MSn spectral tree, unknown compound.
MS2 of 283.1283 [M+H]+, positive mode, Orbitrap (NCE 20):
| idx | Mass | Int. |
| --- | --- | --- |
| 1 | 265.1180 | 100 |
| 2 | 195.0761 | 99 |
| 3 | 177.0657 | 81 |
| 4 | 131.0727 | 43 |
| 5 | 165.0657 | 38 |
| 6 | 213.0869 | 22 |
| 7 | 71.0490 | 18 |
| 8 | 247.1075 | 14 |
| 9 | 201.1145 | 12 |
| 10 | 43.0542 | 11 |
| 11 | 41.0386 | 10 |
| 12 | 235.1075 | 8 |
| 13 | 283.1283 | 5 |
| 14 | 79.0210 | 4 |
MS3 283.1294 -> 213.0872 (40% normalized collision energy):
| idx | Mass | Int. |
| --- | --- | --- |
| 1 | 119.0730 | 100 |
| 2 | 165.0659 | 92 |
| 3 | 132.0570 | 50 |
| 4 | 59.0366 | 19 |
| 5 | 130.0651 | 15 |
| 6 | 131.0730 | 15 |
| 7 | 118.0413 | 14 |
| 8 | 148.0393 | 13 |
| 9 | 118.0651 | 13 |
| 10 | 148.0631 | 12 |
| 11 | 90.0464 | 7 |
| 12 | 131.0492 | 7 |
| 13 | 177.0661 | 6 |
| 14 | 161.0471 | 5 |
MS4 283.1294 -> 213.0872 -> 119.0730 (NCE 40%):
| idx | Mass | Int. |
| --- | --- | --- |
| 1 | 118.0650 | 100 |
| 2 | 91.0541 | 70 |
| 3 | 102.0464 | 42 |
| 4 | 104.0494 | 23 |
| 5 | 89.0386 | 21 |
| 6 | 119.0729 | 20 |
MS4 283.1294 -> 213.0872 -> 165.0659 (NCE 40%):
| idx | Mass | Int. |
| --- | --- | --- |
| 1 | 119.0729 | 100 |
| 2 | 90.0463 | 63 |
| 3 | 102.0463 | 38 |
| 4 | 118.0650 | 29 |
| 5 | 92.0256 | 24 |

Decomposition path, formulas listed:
C13H19N2O5+ -(C4H6O)-> C9H13N2O4+ -(CH4NO4)-> C8H9N+
C13H19N2O5+ -(C4H6O)-> C9H13N2O4+ -(CH4O2)-> C8H9N2O2+
Formula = C13H18N2O5
Smiles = c1cc(C(O)C(CO)NC(=O)C(C)C)ccc1[N+](=O)[O-]
Name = Corynecin III
